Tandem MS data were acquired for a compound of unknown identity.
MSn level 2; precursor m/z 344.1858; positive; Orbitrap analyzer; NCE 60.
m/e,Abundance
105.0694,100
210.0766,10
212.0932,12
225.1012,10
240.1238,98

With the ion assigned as [M+H]+, the free molecule has mass 344.1858 - 1.0073 = 343.1785.
Searched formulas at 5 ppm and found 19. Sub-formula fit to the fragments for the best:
C20H25NO4 +0.5 ppm, 48%
C17H26FNO5 -2.8 ppm, 100%
C21H21N5 -3.4 ppm, 100%
C10H26FN7O3S -4.8 ppm, 52%
C13H22FN7O3 +5.0 ppm, 53%
Tied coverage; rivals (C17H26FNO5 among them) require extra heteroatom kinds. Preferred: C21H21N5, -3.4 ppm, RDBE 14.
Fragments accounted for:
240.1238 C13H14N5+, loss of C8H8
225.1012 C12H11N5+, loss of C9H11
212.0932 C11H10N5+, loss of C10H12
210.0766 C11H8N5+, loss of C10H14
105.0694 C8H9+, loss of C13H13N5
Substructures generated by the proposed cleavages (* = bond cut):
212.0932 *c1ccc(Nc2ncnc3c2cnn3*)cc1
210.0766 *c1ccc(Nc2ncnc3c2cnn3*)cc1
Structure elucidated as CCc1ccc(Nc2ncnc3c2cnn3Cc2ccc(C)cc2)cc1; its formula is C21H21N5.
